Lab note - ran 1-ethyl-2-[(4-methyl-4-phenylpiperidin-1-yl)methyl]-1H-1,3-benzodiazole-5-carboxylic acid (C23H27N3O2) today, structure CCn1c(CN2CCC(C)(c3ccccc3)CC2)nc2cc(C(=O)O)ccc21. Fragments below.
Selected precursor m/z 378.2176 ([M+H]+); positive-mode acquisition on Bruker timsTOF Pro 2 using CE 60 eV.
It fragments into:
Product m/z | 91.055 | 103.055 | 105.070 | 115.055 | 117.071 | 120.082 | 129.071 | 131.086 | 188.144 | 203.082
rel_int | 71.5 | 2.2 | 3.5 | 3.0 | 16.9 | 2.3 | 2.3 | 6.1 | 100.0 | 2.4
CCS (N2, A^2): 199.4
